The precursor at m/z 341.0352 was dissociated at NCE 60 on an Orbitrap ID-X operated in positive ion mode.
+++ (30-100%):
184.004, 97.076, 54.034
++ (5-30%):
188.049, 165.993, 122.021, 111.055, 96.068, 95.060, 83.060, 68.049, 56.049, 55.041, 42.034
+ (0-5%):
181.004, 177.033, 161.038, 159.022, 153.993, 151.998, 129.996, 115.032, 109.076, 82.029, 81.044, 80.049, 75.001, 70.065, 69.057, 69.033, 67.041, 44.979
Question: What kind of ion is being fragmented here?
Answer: [M+H]+
Question: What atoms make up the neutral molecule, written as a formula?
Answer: C10H11F3N4O2S2
Question: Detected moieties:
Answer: sulfonamide, pyrazole, thiazole, trifluoromethyl
Question: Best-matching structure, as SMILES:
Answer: Cc1cnn(C)c1S(=O)(=O)NCc1nc(C(F)(F)F)cs1
